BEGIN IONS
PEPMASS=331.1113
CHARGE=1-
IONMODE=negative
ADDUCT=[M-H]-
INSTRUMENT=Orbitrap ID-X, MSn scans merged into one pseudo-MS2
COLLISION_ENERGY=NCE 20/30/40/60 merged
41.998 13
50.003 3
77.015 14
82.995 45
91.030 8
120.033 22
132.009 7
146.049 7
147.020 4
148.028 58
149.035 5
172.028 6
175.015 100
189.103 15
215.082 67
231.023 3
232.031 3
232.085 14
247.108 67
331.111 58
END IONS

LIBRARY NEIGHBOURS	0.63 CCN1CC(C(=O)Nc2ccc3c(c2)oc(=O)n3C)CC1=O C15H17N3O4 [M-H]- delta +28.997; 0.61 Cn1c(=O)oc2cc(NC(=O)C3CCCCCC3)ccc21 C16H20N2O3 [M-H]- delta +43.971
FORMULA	C17H20N2O3S
FRAGMENTS	247.108 C13H15N2O3-; 232.085 C12H12N2O3-; 215.082 C12H11N2O2-; 189.103 C11H13N2O-; 172.028 C9H4N2O2-; 146.049 C8H6N2O-; 82.995 C4H3S-; 41.998 CNO-
GROUPS	amide, methoxy, benzene ring, thiophene
SMILES	CCCCC(=O)Nc1ccc(NC(=O)c2cccs2)cc1OC
